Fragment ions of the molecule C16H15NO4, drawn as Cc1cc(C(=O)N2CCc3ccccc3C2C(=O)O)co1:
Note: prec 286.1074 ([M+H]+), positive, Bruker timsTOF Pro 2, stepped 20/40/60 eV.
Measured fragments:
above 30% of base peak: m/z 132.0814, 109.0288
5-30%: m/z 240.1024, 81.0337
below 5%: m/z 117.0585, 105.0711
